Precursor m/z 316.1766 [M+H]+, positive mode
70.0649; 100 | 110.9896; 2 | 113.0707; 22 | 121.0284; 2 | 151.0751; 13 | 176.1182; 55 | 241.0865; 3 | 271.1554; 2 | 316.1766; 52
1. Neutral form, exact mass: 315.1695
2. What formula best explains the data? C16H21N5O2
3. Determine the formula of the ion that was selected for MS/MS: C16H22N5O2+
4. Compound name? 1-{2-tert-butylimidazo[1,2-b]pyridazine-6-carbonyl}pyrrolidine-2-carboxamide
5. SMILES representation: CC(C)(C)c1cn2nc(C(=O)N3CCCC3C(N)=O)ccc2n1
6. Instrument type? Orbitrap ID-X
7. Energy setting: NCE 45
